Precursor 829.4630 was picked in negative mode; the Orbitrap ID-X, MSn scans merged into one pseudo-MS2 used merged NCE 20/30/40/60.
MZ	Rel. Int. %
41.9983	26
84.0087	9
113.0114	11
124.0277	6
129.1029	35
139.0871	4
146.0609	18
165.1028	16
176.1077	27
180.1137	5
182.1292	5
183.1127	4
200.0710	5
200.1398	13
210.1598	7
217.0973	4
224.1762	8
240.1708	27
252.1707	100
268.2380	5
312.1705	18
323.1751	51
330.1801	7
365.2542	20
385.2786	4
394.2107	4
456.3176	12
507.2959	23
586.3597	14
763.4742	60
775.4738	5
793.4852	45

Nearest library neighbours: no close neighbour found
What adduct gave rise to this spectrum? [M+Cl]-
Exact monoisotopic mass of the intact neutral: 794.4942
What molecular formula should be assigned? C43H66N6O8
Identify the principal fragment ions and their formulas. 793.4852 C43H65N6O8-; 763.4742 C42H63N6O7-; 252.1707 C13H22N3O2-
Which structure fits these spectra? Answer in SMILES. CCN(CC)CCCCC(NC(=O)C(CC(C)C)NC(=O)C(C)NC(=O)C(Cc1ccccc1)NC(=O)c1ccc(C(C)(C)C)cc1)C(=O)NC(CO)C(=O)OC
